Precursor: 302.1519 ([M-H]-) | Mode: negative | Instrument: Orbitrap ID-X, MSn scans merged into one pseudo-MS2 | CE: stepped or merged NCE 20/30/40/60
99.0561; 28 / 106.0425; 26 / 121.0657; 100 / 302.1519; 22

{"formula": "C16H21N3O3", "fragments": "121.0657 C8H9O-, 106.0425 C7H6O-, 99.0561 C4H7N2O-", "smiles": "CCc1cccc2c1OCCC2NC(=O)N1CCNC(=O)C1"}
